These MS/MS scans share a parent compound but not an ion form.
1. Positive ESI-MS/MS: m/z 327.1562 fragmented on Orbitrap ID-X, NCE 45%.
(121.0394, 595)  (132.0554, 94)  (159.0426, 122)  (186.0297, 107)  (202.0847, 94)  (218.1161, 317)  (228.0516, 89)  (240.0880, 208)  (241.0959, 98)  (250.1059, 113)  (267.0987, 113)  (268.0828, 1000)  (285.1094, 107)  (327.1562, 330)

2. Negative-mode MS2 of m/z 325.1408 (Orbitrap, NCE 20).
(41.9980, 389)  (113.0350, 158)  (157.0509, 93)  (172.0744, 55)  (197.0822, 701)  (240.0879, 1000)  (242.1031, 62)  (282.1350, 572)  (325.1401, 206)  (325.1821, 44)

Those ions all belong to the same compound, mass 326.1489 from 327.1562 as [M+H]+, 326.1481 from 325.1408 as [M-H]-.
Molecular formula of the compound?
C16H18N6O2
What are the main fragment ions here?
from the [M+H]+ precursor, 268.0828 C13H10N5O2+; 267.0987 C13H11N6O+; 240.0880 C12H10N5O+; 218.1161 C11H14N4O+; 159.0426 C8H5N3O+
Any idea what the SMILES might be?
CC(C)NC(=O)Cc1nnc2cc(-c3nc(C4CC4)no3)ccn12
Which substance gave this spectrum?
2-[7-(3-CYCLOPROPYL-1,2,4-OXADIAZOL-5-YL)-[1,2,4]TRIAZOLO[4,3-A]PYRIDIN-3-YL]-N-(PROPAN-2-YL)ACETAMIDE
